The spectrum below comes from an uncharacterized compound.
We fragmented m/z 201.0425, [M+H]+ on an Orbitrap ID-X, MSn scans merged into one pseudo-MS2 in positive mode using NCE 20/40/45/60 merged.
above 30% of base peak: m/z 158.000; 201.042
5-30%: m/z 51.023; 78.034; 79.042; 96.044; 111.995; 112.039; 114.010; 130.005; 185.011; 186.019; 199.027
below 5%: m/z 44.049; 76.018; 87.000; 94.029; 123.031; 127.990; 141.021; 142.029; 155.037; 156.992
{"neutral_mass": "200.0353", "precursor_ion": "C8H10ClN2O2+", "fragments": "158.000 C6H5ClNO2+, 114.010 C5H5ClN+, 78.034 C5H4N+", "formula": "C8H9ClN2O2", "rdbe": "5", "groups": "carboxylic acid, pyridine, aryl chloride", "smiles": "CN(C)c1ncc(C(=O)O)cc1Cl", "name": "5-chloro-6-(dimethylamino)pyridine-3-carboxylic acid"}
